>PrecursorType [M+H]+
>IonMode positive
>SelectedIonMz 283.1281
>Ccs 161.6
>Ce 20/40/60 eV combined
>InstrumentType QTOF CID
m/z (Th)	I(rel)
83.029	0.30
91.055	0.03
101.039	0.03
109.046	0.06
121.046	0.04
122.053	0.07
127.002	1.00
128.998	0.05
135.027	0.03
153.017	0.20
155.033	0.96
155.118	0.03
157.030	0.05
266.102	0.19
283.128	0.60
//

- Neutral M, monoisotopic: 282.1202
- Which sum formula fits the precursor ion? C14H20FN2OS+
- Assign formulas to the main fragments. 266.102 C14H17FNOS+, 155.033 C8H8FS+, 153.017 C8H6FS+, 127.002 C6H4FS+, 109.046 C7H6F+
- What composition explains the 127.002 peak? C6H4FS+
- Which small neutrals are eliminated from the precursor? H3N (ammonia) to 266.102
- Which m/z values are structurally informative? 109.046 = fluorobenzyl
- Determine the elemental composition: C14H19FN2OS
- What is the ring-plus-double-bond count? 6
- Which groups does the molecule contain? amide; tertiary amine; thioether; benzene ring; piperidine; aryl fluoride
- Structure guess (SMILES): NC(=O)C1CCN(CCSc2ccccc2F)CC1
